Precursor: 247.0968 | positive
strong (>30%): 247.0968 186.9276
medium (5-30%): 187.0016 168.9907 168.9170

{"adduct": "[M+H-H2O]+", "neutral_mass": "264.0998", "candidate_formulas": "C14H16O5 (+1.2 ppm), C12H18F2O2S (+2.0 ppm), C11H17FO6 (-3.1 ppm), C7H13F5N4O (-3.3 ppm), C7H14ClFN8 (-5.0 ppm); 11 CHNOPSFCl formulas within 5 ppm", "formula": "C14H16O5", "instrument": "Orbitrap ID-X", "collision_energy": "NCE 20%"}
